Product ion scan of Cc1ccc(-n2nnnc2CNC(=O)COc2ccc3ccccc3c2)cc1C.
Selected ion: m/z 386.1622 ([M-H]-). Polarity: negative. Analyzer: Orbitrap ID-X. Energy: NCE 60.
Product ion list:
145.0763:100 143.0494:68 42.0092:24 199.0866:4 144.0686:3
